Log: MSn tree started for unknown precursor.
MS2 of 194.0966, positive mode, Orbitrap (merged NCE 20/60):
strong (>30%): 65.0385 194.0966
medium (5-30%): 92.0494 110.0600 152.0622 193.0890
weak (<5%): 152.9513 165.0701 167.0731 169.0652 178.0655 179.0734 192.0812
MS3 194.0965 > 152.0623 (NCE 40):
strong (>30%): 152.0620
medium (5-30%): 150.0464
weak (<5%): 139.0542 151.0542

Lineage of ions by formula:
C14H12N+ -(C2H4N)-> C12H8+
Q: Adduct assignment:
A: [M+H]+
Q: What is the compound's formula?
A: C14H11N
Q: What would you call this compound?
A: MPEP
Q: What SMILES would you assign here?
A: Cc1cccc(C#Cc2ccccc2)n1
